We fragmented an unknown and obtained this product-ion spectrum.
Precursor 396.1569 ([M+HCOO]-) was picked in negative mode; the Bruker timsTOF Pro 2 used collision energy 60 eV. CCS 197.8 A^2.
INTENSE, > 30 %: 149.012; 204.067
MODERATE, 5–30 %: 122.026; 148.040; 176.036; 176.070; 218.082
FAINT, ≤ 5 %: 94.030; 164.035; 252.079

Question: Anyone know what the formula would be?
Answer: C20H21N3O3
Question: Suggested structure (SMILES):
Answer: COc1ccc(NC(=O)C2CCC2)cc1OCc1cn2ccccc2n1
